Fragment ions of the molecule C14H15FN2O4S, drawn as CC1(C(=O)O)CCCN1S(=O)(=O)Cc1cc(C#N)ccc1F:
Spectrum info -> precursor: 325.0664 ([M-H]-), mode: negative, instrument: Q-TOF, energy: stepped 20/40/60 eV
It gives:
**MINOR (up to 5%)** 116.0139,158.0244,178.0311,195.9872,213.1029,241.0991,281.0770
**MODERATE (5 to 30%)** 114.0346,128.0714,142.0293,198.0030,225.1040,245.1101,305.0610
**MAJOR (over 30%)** 134.0408,325.0671
